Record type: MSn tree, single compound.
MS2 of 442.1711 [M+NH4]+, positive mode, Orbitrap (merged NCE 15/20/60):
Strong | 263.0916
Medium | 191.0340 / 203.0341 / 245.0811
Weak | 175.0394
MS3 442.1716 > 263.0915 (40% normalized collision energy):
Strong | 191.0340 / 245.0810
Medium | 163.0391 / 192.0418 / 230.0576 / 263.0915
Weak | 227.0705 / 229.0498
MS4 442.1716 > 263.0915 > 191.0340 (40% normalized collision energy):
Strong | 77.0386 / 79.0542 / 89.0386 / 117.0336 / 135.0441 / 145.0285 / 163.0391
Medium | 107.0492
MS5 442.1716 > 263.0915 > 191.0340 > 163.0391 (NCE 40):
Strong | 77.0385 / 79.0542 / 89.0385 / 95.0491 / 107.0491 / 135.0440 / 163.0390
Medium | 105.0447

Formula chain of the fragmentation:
C20H28NO10+ -(C6H13NO5)-> C14H15O5+ -(C4H8O)-> C10H7O4+ -(CO)-> C9H7O3+
formula: C20H24O10
class: Coumarins and derivatives / Furanocoumarins
np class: Shikimates and Phenylpropanoids > Coumarins > Furocoumarins
name: Isorutarin
smiles: OC1C(CO)OC(OC(C)(C)C2Cc3cc4ccc(=O)oc4c(O)c3O2)C(O)C1O
